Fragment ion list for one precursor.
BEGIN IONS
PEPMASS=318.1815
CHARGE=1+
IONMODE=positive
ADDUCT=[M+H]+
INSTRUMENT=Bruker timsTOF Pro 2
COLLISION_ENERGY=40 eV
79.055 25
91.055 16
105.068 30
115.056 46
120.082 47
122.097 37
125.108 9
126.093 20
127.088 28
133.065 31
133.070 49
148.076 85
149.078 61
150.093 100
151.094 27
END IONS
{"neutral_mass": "317.1739", "formula": "C17H23N3O3", "groups": "amide; urea; piperidine; furan", "smiles": "CC(=O)N1CCC(NC(=O)N2CCC=C(c3ccco3)C2)CC1"}
